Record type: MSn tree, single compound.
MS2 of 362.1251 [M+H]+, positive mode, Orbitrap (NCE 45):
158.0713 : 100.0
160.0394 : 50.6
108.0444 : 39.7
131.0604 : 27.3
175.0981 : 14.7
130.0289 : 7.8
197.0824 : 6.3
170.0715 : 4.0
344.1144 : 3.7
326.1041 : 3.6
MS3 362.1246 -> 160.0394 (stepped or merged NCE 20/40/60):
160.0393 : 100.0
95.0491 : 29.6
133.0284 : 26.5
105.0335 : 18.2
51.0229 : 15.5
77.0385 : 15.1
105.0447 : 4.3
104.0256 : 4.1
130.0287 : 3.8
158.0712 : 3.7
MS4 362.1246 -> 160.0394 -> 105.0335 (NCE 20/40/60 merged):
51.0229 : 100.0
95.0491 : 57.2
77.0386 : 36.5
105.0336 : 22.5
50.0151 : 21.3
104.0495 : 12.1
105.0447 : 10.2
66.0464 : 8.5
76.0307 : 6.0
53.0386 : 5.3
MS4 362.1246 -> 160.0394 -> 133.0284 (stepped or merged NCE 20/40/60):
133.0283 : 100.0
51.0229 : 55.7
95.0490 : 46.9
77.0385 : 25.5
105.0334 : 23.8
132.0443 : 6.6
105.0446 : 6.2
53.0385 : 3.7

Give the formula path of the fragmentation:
C19H16N5O3+ -(C10H10N4O)-> C9H6NO2+ -(C2HNO)-> C7H5O+
C19H16N5O3+ -(C10H10N4O)-> C9H6NO2+ -(CHN)-> C8H5O2+
FORMULA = C19H15N5O3
SMILES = O=C(CN1C(=O)c2ccccc2C1=O)NCc1cccnc1-n1ccnc1
